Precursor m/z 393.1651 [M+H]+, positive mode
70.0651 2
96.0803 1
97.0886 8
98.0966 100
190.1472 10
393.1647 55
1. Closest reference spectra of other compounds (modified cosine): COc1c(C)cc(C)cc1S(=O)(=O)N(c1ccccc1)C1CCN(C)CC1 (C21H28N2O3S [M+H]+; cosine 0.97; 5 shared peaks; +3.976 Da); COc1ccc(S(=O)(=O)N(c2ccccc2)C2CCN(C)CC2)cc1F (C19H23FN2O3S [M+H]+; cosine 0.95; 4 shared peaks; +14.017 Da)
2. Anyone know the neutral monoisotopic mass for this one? 392.1570
3. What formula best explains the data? C20H25FN2O3S
4. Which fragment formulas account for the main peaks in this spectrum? 98.0966 C6H12N+, 97.0886 C6H11N+
5. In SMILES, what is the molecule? C1(N(c2ccccc2)S(=O)(=O)c2ccc(OC)c(F)c2C)CCN(C)CC1
6. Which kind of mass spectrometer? Bruker timsTOF Pro 2
7. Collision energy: 20 eV
8. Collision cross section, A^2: 185.0
